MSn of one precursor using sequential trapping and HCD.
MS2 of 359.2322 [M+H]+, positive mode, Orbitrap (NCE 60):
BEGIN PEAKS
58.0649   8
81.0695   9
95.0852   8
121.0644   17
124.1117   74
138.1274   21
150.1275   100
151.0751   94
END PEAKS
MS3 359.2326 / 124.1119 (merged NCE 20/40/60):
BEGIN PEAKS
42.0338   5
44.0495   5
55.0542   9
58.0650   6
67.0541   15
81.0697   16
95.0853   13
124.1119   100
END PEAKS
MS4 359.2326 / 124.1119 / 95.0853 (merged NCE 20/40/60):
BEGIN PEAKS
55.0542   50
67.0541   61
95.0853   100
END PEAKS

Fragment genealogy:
C21H31N2O3+, minus C13H17NO3 gives C8H14N+, minus CH3N gives C7H11+
Formula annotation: C21H30N2O3. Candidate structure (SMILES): COc1ccc(CCC(=O)N2CC(N3CC4CCCC4C3)C2)c(OC)c1.
